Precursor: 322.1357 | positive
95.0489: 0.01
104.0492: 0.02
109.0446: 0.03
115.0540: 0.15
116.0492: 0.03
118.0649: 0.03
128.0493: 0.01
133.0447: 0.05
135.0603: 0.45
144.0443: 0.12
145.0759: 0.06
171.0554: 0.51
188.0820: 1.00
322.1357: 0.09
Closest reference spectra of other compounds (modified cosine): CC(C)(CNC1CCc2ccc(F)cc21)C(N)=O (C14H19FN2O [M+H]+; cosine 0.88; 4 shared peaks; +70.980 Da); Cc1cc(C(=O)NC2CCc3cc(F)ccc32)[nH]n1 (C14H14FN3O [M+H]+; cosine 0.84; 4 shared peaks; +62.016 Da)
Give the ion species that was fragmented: [M+H]+
Give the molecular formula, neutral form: C19H16FN3O
Class-specific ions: 109.0446 = fluorobenzyl
Total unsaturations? 13
In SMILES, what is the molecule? O=C(NC1CCc2ccc(F)cc21)c1cn[nH]c1-c1ccccc1
Instrument: Orbitrap ID-X
Which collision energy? merged NCE 15/20/60
